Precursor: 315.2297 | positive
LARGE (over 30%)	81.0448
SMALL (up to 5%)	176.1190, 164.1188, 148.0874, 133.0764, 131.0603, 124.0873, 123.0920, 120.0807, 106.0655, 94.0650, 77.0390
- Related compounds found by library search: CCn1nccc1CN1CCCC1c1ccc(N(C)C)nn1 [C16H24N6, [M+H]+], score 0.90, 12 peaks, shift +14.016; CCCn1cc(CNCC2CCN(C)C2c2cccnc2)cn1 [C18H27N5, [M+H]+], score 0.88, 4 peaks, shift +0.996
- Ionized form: [M+H]+
- Neutral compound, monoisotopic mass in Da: 314.2219
- Neutral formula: C17H26N6
- MS2 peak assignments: 164.1188 C9H14N3+, 124.0873 C6H10N3+, 123.0920 C7H11N2+, 94.0650 C6H8N+, 81.0448 C4H5N2+
- Lost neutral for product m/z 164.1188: C8H13N3
- Determine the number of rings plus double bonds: 8
- Which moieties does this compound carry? tertiary amine; pyrrolidine; pyrazole
- Translate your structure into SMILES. n1nc(N(C)C)ccc1C1CCCN1Cc1ccnn1C(C)C
- Instrument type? Bruker timsTOF Pro 2
- CE: 60 eV
- CCS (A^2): 172.1
